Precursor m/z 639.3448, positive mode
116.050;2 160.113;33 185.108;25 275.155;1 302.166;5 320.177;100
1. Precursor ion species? [2M+H]+
2. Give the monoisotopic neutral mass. 319.1685
3. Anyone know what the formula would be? C20H21N3O
4. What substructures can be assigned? lactam; secondary amine; nitrile; benzene ring
5. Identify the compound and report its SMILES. Cc1ccc(N2CCCC(NCc3cccc(C#N)c3)C2=O)cc1
6. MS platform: Bruker timsTOF Pro 2
7. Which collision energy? 20/40/60 eV combined
8. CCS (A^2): 248.4
